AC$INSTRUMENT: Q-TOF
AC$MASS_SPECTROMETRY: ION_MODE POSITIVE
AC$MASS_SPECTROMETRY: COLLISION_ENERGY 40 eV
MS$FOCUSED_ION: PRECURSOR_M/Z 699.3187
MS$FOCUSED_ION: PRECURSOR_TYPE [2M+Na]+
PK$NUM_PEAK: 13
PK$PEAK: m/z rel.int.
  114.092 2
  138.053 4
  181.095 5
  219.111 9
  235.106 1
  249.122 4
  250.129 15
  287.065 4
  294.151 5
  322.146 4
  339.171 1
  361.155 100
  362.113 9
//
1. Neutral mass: 338.1642
2. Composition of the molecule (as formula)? C17H23FN2O4
3. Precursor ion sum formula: C34H46F2N4NaO8+
4. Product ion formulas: 181.095 C7H14N2NaO2+; 138.053 C5H9NNaO2+
5. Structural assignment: COCC1(C(N)=O)CCCN1C(=O)C(C)(C)Oc1ccc(F)cc1
6. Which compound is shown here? 1-[2-(4-fluorophenoxy)-2-methylpropanoyl]-2-(methoxymethyl)pyrrolidine-2-carboxamide
